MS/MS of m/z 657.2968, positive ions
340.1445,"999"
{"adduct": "[2M+Na]+", "neutral_mass": "317.1540", "formula": "C17H20FN3O2", "instrument": "Bruker timsTOF Pro 2", "collision_energy": "20 eV", "ccs": "227.7"}
